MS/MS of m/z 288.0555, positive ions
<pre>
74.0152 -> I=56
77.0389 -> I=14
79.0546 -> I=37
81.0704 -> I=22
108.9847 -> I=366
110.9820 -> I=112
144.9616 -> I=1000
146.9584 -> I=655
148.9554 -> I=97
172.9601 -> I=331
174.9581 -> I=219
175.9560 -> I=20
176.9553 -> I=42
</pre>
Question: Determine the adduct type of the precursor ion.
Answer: [M+H]+
Question: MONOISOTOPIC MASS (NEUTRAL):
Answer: 287.0480
Question: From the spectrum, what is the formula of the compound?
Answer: C13H15Cl2NO2
Question: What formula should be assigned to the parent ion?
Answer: C13H16Cl2NO2+
Question: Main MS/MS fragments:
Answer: 144.9616 C6H3Cl2+; 108.9847 C6H2Cl+; 74.0152 C6H2+
Question: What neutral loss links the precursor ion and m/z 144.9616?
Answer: C7H13NO2
Question: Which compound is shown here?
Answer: 1-(3,5-dichlorobenzoyl)-4-methylpiperidin-4-ol
Question: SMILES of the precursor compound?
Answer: CC1(O)CCN(C(=O)c2cc(Cl)cc(Cl)c2)CC1
Question: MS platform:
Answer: Bruker timsTOF Pro 2
Question: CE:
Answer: 60 eV
Question: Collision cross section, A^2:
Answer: 165.1
